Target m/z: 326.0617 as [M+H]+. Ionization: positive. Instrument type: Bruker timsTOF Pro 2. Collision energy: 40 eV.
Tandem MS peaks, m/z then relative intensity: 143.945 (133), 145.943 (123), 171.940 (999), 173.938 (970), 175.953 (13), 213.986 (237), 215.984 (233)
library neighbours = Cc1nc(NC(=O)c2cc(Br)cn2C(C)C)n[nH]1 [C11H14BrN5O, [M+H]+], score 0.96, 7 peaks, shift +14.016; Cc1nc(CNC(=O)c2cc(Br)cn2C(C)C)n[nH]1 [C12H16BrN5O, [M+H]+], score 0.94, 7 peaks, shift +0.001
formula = C12H16BrN5O
fragments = 213.986 C8H9BrNO+; 171.940 C5H3BrNO+; 143.945 C4H3BrN+
smiles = CCc1n[nH]c(NC(=O)c2cc(Br)cn2C(C)C)n1
